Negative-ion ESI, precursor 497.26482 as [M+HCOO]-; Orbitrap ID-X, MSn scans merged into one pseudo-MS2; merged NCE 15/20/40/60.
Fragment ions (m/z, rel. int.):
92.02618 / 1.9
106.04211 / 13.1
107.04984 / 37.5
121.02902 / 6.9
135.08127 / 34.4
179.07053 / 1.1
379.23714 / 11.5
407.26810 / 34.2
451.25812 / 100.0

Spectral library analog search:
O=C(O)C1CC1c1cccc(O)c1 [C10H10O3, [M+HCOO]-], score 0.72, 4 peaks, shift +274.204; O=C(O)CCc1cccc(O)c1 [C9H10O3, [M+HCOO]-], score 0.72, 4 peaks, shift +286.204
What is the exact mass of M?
452.2675
What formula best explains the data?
C27H36N2O4
Key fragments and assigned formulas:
451.25812 C27H35N2O4-, 407.26810 C26H35N2O2-, 379.23714 C24H31N2O2-, 135.08127 C9H11O-, 121.02902 C7H5O2-, 107.04984 C7H7O-, 106.04211 C7H6O-
How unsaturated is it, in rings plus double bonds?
11
To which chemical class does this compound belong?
Organoheterocyclic compounds > Piperidines > Phenylpiperidines
Classify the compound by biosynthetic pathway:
Terpenoids / Diterpenoids / Abietane diterpenoids
Proposed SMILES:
CCOc1cc(CC(=O)NC(CC(C)C)c2ccccc2N2CCCCC2)ccc1C(=O)O
Compound:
Repaglinide
Organisms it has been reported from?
Salvia regla
